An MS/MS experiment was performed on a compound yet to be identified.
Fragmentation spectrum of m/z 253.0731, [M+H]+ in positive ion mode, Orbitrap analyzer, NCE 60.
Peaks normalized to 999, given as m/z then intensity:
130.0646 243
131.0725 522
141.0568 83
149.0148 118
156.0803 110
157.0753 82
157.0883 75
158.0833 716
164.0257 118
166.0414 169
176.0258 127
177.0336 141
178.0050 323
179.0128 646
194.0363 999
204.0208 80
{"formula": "C12H13ClN2O2", "smiles": "COC(=O)C(N)Cc1c[nH]c2c(Cl)cccc12"}
